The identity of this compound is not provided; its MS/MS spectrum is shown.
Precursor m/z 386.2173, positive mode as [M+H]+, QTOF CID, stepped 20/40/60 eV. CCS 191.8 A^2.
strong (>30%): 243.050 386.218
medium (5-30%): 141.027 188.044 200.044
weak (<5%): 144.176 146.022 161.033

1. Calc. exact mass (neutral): 385.2089
2. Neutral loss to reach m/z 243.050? C9H21N
3. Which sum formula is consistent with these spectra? C18H26F3N5O
4. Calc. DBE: 7
5. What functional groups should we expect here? urea; pyridine; trifluoromethyl
6. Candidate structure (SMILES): CC(C)CN(CC(C)(C)C)C(=O)NCc1nnc2ccc(C(F)(F)F)cn12
